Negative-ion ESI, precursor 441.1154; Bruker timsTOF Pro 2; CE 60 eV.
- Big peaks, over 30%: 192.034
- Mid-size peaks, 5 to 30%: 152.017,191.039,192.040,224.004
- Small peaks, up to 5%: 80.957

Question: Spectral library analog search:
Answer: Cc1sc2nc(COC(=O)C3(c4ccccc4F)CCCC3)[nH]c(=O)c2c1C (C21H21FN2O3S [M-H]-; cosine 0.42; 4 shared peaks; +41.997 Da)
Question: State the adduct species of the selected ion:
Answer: [M-H]-
Question: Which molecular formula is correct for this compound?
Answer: C22H23ClN4O2S
Question: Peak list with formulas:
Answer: 192.034 C9H7ClN3-
Question: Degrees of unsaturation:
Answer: 13
Question: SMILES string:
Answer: COc1ccc(C(NC(=O)CSc2nnc(-c3ccc(Cl)cc3)n2C)C2CC2)cc1
